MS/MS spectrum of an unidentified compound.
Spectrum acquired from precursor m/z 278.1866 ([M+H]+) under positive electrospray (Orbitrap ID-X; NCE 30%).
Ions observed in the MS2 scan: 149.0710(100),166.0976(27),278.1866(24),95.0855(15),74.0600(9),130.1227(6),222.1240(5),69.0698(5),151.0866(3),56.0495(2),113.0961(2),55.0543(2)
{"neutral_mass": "277.1790", "precursor_ion": "C15H24N3O2+", "fragments": "166.0976 C8H12N3O+, 149.0710 C8H9N2O+, 95.0855 C7H11+", "formula": "C15H23N3O2", "rdbe": "6", "groups": "amide; pyrimidine", "smiles": "CC(C)c1ncncc1C(=O)NC1CCOC(C)(C)C1"}
